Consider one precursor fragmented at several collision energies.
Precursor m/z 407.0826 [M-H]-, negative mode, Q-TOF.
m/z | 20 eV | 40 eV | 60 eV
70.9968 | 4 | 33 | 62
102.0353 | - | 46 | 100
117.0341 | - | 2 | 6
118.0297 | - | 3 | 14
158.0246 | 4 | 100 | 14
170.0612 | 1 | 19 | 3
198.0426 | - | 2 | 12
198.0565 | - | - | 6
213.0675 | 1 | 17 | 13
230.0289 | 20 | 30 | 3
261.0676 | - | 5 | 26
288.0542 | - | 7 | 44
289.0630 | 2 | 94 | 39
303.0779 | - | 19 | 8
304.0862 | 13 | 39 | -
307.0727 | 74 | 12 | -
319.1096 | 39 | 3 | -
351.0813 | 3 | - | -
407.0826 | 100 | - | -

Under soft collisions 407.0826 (C20H15N4O4S-) leads; under hard collisions 102.0353 (C7H4N-) leads.
- Identify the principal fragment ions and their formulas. 307.0727 C17H11N2O4-; 289.0630 C17H9N2O3-; 261.0676 C16H9N2O2-; 158.0246 C9H4NO2-; 118.0297 C7H4NO-; 102.0353 C7H4N-
- Chemical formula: C20H16N4O4S
- SMILES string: COc1ccc(NC(=O)c2oc3ccccc3c2NC(=O)c2snnc2C)cc1
